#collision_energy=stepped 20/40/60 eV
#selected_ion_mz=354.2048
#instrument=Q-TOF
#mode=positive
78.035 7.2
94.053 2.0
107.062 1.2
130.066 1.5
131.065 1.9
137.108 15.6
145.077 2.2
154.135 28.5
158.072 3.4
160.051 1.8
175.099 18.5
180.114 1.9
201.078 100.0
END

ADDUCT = [M+H]+
FORMULA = C18H23N7O
SMILES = Cc1cc(NC(=O)NCCc2c(C)nn(C)c2C)n(-c2ccccn2)n1
